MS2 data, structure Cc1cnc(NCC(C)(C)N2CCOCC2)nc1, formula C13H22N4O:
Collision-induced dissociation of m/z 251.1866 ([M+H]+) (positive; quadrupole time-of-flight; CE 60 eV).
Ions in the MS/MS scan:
Tall (> 30 %): 93.0447 [C5H5N2+],110.0716 [C5H8N3+],134.0715
Medium (5–30 %): 83.0600 [C4H7N2+],95.0607 [C5H7N2+],122.0714 [C6H8N3+],132.0681 [C8H8N2+],148.0865
Short (≤ 5 %): 81.0439 [C4H5N2+],108.0573 [C5H6N3+],108.0684 [C6H8N2+],112.0779 [C6H10NO+]
CCS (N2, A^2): 155.6
